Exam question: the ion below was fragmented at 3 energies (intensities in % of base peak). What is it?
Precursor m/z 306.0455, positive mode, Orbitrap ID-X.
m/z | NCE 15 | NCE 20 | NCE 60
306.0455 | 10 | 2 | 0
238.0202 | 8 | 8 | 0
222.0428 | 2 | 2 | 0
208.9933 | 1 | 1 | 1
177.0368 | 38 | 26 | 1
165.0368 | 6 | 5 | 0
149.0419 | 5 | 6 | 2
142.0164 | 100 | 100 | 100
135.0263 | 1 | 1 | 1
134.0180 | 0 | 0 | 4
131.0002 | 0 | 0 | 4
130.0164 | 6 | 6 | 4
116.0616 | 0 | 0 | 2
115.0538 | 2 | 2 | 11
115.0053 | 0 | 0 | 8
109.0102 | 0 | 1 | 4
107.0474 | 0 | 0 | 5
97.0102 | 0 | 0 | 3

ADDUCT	[M+H]+
FRAGMENTS	177.0368 C10H9OS+; 142.0164 C5H5ClN3+
FORMULA	C14H12ClN3OS
SMILES	Clc1cnc(NCC(c2ccsc2)c2ccco2)nc1
